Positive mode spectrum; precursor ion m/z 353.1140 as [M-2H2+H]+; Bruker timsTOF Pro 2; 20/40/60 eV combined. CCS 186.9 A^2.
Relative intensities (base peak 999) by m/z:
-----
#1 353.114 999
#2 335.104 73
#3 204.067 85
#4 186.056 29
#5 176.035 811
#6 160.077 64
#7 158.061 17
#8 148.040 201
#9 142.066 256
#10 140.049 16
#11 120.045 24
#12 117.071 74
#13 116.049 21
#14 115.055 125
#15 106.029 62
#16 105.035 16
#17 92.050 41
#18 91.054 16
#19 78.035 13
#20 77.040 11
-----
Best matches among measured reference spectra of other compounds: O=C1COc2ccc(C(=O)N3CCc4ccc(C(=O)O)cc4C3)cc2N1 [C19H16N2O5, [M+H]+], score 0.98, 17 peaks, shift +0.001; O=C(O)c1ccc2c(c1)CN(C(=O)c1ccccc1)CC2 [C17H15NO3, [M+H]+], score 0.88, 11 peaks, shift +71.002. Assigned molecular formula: C19H20N2O5. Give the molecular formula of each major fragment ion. 176.035 C9H6NO3+; 148.040 C8H6NO2+; 142.066 C10H8N+. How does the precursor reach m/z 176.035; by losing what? C10H11NO2. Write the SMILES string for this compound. O=C(O)c1ccc(CNC(=O)C2CC(=O)N(CCc3ccccc3)C2)o1.
